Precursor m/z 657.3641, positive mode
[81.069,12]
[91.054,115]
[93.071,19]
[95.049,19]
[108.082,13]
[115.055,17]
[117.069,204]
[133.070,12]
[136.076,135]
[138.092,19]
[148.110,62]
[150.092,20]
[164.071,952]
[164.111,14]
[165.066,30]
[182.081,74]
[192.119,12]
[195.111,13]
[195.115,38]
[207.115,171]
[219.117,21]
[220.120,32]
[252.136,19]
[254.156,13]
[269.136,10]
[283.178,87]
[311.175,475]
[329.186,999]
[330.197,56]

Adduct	[2M+H]+
Formula	C19H24N2O3
Precursor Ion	C38H49N4O6+
Diagnostic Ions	91.054 = benzyl/tropylium
Smiles	CC(C)c1cc(C(=O)N(C)CC(O)Cc2ccccc2)cc(O)n1
Instrument	Bruker timsTOF Pro 2
Collision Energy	60 eV
Ccs	251.3
